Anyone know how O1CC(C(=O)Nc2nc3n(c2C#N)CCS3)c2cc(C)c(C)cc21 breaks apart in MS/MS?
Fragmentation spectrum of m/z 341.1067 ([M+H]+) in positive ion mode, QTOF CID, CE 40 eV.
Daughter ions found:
147.081 999 C10H11O+
119.086 788 C9H11+
167.039 473 C6H7N4S+
140.028 65 C5H6N3S+
91.055 60 C7H7+
179.039 51 C7H7N4S+
193.018 36 C7H5N4OS+
139.008 32 C4H3N4S+
177.024 28 C7H5N4S+
113.017 25
117.070 23 C9H9+
121.051 21 C5H5N4+
CCS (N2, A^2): 183.1
